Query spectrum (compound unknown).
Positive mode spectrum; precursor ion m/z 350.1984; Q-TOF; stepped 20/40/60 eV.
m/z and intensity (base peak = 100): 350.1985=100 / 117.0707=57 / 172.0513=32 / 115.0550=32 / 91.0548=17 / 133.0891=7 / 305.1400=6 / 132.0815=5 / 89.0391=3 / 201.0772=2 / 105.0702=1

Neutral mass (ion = [M+H]+): 350.1984 - 1.0073 = 349.1911 Da.
Taking C20H23N5O from the 27 candidates at 10 ppm (+2.5 ppm error, RDBE 12).
So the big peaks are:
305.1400 C18H17N4O+, loss of dimethylamine or ethylamine (C2H7N)
172.0513 C9H6N3O+, loss of C11H18N2
133.0891 C9H11N+, loss of C11H13N4O
132.0815 C9H10N+, loss of C11H14N4O
117.0707 C9H9+, loss of C11H15N5O
115.0550 C9H7+, loss of C11H17N5O
91.0548 C7H7+, loss of C13H17N5O; benzyl/tropylium
Putative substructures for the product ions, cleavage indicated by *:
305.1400 *CCc1ccc(CNC(=O)c2cnn(-c3ccccc3)n2)cc1
172.0513 *C(=O)c1cnn(-c2ccccc2)n1
117.0707 *CCc1ccc(C*)cc1
115.0550 *CCc1ccc(C*)cc1
The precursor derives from N-({4-[2-(dimethylamino)ethyl]phenyl}methyl)-2-phenyl-2H-1,2,3-triazole-4-carboxamide (C20H23N5O), SMILES CN(C)CCc1ccc(CNC(=O)c2cnn(-c3ccccc3)n2)cc1.
